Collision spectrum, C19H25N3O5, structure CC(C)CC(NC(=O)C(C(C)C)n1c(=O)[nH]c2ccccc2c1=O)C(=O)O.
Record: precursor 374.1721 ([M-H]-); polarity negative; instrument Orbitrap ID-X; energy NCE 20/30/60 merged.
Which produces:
374.172 : 6 C19H24N3O5-
356.161 : 4 C19H22N3O4-
312.170 : 5 C18H22N3O2-
243.076 : 24 C13H11N2O3-
242.092 : 33
212.045 : 7
199.086 : 31
199.037 : 5
171.091 : 6
156.032 : 9
130.086 : 100
41.998 : 4 CNO-
